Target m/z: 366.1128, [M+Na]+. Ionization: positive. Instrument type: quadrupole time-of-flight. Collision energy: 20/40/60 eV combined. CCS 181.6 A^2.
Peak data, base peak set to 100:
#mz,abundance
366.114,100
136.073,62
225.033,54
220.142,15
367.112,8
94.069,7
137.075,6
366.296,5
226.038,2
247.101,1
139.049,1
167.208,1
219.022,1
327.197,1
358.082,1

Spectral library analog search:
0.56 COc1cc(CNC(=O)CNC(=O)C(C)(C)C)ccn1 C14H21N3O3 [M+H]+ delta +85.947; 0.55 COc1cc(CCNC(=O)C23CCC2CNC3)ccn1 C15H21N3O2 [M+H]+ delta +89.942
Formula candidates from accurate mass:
C17H23F2NS2 (-1.2 ppm), C16H19F2NO5 (+1.3 ppm), C12H24ClFN3O3P (+2.3 ppm), C19H18FNO4 (+4.6 ppm), C9H20Cl2FN9 (+9.6 ppm); 65 CHNOPSFCl formulas within 10 ppm
Determine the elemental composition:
C16H19F2NO5
Formula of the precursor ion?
C16H19F2NNaO5+
Top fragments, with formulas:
136.073 C6H11NNaO+
Molecular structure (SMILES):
CC(Oc1ccc(F)c(F)c1)C(=O)N(CC(=O)O)C1CCOCC1
